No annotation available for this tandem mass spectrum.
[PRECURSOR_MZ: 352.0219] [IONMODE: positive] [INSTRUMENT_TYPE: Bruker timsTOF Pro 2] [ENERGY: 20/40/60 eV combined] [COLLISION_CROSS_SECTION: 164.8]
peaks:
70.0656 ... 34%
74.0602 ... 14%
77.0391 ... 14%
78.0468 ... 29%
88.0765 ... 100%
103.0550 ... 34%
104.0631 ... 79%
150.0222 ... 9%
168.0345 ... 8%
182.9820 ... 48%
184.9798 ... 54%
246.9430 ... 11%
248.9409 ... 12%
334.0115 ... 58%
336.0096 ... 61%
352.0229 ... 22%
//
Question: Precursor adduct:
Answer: [M+H]+
Question: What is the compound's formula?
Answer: C12H18BrNO4S
Question: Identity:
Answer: 5-bromo-N,N-bis(2-hydroxyethyl)-2,4-dimethylbenzene-1-sulfonamide
Question: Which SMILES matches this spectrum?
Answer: Cc1cc(C)c(S(=O)(=O)N(CCO)CCO)cc1Br
